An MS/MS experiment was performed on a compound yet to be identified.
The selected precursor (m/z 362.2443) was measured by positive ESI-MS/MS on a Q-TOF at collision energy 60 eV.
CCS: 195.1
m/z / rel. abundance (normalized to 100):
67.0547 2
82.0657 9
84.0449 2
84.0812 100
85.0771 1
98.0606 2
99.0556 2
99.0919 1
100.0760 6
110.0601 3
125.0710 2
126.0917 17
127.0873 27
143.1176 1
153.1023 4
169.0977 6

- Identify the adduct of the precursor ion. [M+H]+
- Which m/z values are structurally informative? 84.0812 = tetrahydropyridinium (piperidine type)
- Elemental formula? C20H31N3O3
- What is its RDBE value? 7
- Output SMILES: O=C(C)NC1CCCN(C(=O)NCCOc2cccc(C(C)(C)C)c2)C1
- So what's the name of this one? N-[2-(3-tert-butylphenoxy)ethyl]-3-acetamidopiperidine-1-carboxamide
